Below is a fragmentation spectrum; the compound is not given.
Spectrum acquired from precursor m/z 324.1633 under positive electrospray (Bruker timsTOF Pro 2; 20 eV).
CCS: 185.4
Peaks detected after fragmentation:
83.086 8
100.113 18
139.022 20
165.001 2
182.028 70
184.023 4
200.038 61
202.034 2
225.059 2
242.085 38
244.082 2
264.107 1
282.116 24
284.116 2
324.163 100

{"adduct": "[M+H]+", "neutral_mass": "323.1555", "formula": "C17H25NO3S", "rdbe": "6", "smiles": "CC(C)S(=O)(=O)c1ccc(CC(=O)NCC2(C)CCC2)cc1"}
